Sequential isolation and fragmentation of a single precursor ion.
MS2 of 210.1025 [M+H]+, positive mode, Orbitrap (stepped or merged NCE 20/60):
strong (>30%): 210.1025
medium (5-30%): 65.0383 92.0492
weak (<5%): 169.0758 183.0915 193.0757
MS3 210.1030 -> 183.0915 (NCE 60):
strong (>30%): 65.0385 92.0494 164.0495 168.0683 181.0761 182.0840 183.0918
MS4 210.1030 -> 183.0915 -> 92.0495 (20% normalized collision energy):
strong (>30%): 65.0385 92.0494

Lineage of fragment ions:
C13H12N3+ -(CHN)-> C12H11N2+ -(C6H5N)-> C6H6N+
FORMULA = C13H11N3
SMILES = Nc1ccccc1-c1nc2ccccc2[nH]1
